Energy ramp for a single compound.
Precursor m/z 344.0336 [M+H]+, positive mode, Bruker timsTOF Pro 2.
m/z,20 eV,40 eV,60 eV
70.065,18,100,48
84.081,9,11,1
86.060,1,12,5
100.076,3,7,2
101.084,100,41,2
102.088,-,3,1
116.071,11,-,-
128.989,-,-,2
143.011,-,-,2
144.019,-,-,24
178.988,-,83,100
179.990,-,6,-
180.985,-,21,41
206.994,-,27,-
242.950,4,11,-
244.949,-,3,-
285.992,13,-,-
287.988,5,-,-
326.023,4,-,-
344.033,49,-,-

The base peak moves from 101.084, C5H11NO+, at the lowest energy to 178.988, C7H3ClF3+, at the highest.
Q: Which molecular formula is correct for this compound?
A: C12H13ClF3NO3S
Q: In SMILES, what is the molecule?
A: CC1CN(S(=O)(=O)c2ccc(Cl)c(C(F)(F)F)c2)CCO1
